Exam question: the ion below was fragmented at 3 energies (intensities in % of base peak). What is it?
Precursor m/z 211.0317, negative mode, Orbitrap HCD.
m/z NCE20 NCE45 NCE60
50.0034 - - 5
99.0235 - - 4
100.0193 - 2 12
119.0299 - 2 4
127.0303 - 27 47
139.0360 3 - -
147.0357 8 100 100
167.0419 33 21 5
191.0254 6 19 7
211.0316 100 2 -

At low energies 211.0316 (C9H5F2N2O2-) dominates the spectrum; 147.0357 (C8H4FN2-) does so at high energies.
1. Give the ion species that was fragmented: [M-H]-
2. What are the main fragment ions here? 191.0254 C9H4FN2O2-, 167.0419 C8H5F2N2-, 147.0357 C8H4FN2-, 127.0303 C8H3N2-, 100.0193 C7H2N-
3. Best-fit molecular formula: C9H6F2N2O2
4. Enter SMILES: O=C(O)c1ccc2nc(C(F)F)[nH]c2c1
